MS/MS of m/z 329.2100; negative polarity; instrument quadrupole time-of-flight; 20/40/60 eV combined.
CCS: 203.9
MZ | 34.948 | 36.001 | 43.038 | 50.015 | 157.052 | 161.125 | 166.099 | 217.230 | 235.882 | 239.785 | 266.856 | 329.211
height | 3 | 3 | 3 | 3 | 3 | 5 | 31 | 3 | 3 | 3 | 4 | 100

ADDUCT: [M-H]-
FORMULA: C17H26N6O
GROUPS: amide, pyrazole
SMILES: CC(C)Cc1cc(C(=O)NC2CCc3nnc(C(C)C)n3C2)[nH]n1
